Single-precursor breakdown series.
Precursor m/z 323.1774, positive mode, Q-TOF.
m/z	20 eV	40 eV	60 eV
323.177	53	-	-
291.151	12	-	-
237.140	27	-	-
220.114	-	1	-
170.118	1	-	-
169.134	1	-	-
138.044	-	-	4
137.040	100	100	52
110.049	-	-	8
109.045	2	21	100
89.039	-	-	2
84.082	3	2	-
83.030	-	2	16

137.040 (C8H6FO+) is most intense at low collision energy but is overtaken by 109.045 (C7H6F+) at high collision energy.
{"adduct": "[M+H]+", "formula": "C17H23FN2O3", "smiles": "COCCC(=O)N1CCC(NC(=O)c2ccc(F)cc2C)CC1"}
